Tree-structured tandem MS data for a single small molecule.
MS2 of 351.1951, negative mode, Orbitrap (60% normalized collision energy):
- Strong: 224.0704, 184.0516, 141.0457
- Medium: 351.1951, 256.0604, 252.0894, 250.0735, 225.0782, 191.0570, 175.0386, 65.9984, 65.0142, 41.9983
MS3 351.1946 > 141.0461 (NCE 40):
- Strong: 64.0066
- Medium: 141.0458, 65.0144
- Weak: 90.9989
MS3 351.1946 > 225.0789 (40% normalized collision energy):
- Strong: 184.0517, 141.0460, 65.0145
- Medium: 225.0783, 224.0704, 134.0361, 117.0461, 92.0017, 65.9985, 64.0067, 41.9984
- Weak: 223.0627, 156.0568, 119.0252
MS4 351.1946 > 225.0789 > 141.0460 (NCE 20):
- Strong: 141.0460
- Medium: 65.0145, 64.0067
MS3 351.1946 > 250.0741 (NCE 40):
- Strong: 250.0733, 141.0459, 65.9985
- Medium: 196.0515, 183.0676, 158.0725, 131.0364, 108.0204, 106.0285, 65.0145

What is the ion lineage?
C19H23N6O- -(C7H14N2)-> C12H9N4O-
C19H23N6O- -(C6H15N)-> C13H8N5O-
How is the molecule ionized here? [M-H]-
Predicted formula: C19H24N6O
Suggested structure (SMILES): CCN1CCN(Cc2nc3c(cnn3-c3ccccc3)c(=O)[nH]2)CC1C
